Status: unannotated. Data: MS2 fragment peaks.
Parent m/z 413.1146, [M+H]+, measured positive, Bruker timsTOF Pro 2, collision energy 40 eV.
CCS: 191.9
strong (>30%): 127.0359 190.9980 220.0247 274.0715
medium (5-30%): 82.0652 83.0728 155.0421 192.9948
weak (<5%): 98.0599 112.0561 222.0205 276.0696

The [M+H]+ assignment implies a neutral mass of 413.1146 - 1.0073 = 412.1073 Da.
236 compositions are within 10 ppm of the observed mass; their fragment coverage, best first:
C21H17FN2O6 +0.6 ppm, 100%
C19H17ClF4N4 -1.1 ppm, 100%
C19H19F3N2O3S +1.2 ppm, 100%
Candidates C19H19F3N2O3S and C21H17FN2O6 explain the spectrum equally; C19H19F3N2O3S is correct (+1.2 ppm, RDBE 10).
Fragment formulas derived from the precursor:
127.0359 C7H5F2+, loss of C12H15FN2O3S
112.0561 C6H7FN+, loss of C13H13F2NO3S
83.0728 C5H9N+, loss of C14H11F3NO3S
82.0652 C5H8N+, loss of C14H12F3NO3S
Which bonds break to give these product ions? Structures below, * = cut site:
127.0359 *c1ccc(C(F)F)cc1
112.0561 *Nc1ccc(F)cc1
83.0728 *C1CCN(*)CC1
82.0652 *C1CCN(*)CC1
Assigned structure O=C(Nc1ccc(F)cc1)C1CCN(S(=O)(=O)c2ccc(C(F)F)cc2)CC1; molecular formula C19H19F3N2O3S.
